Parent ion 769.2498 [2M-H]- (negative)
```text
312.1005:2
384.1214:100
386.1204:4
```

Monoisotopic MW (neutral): 385.1292. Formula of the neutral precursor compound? C18H24ClNO6. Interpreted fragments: 384.1214 C18H23ClNO6-. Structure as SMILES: CCOc1c(Cl)cc(C(=O)N(CCC(=O)O)C2CCOCC2)cc1OC. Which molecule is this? 3-[1-(3-chloro-4-ethoxy-5-methoxyphenyl)-N-(oxan-4-yl)formamido]propanoic acid. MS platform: Bruker timsTOF Pro 2. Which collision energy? 20 eV. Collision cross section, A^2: 270.7.
